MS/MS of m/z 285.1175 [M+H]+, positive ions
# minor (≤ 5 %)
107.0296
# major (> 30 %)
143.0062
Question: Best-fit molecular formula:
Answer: C14H18ClFN2O
Question: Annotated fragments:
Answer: 143.0062 C7H5ClF+
Question: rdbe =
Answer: 6
Question: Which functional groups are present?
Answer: amide; tertiary amine; benzene ring; piperidine; aryl fluoride; aryl chloride
Question: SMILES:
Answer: NC(=O)CC1CCCN(Cc2ccc(Cl)cc2F)C1
Question: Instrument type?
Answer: Bruker timsTOF Pro 2
Question: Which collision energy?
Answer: 40 eV
